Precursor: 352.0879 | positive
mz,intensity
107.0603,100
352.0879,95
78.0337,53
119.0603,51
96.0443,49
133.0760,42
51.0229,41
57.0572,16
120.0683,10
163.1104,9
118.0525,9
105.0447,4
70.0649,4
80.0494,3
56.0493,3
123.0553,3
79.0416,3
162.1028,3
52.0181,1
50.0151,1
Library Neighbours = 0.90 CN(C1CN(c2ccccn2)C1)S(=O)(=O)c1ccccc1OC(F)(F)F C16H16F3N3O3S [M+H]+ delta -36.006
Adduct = [M+H]+
Neutral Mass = 351.0808
Candidate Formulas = C15H20Cl2FNO3 (+0.6 ppm), C16H18ClN3O2S (-0.6 ppm), C14H12ClF2N7 (-1.3 ppm), C24H14ClN (-2.4 ppm), C12H19FN3O4PS (-3.3 ppm); 52 CHNOPSFCl formulas within 5 ppm
Formula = C16H18ClN3O2S
Smiles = Cc1c(Cl)cccc1S(=O)(=O)N(C)C1CN(c2ccccn2)C1
Name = 3-chloro-N,2-dimethyl-N-[1-(pyridin-2-yl)azetidin-3-yl]benzene-1-sulfonamide
Instrument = Orbitrap ID-X, MSn scans merged into one pseudo-MS2
Collision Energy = stepped or merged NCE 20/40/45/60
